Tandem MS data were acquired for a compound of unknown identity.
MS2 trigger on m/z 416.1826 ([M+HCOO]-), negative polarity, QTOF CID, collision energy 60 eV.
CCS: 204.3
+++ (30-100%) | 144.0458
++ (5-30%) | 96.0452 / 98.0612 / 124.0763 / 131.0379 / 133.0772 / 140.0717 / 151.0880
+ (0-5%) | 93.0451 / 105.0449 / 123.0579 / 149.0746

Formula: C20H25N3O4
Groups: amide; lactam; alcohol; benzene ring
Smiles: CC(O)(CN1Cc2ccccc2C1=O)C(=O)N1CC(NC(=O)C2CCC2)C1
